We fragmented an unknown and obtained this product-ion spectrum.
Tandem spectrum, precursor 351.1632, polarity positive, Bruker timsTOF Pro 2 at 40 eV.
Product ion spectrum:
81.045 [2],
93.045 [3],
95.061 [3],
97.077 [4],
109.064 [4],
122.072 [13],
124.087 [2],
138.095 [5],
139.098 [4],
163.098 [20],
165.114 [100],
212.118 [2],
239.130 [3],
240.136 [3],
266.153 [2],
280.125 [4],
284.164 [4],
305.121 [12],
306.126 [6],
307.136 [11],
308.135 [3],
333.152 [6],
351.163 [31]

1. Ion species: [M+H]+
2. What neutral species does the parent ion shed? H2O (water) to 333.152
3. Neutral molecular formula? C17H20F2N4O2
4. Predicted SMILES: CN(C)c1ccnc(N2CCOC(c3ccc(OC(F)F)cc3)C2)n1
